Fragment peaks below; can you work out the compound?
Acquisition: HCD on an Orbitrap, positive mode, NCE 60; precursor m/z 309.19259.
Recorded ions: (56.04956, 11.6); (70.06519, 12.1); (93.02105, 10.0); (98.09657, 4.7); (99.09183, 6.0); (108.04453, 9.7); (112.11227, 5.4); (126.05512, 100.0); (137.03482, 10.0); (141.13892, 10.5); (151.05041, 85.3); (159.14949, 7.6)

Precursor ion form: [M+H]+. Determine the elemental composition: C15H24N4O3. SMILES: CCC(O)CN1CCN(C(=O)Nc2cccc(OC)n2)CC1.
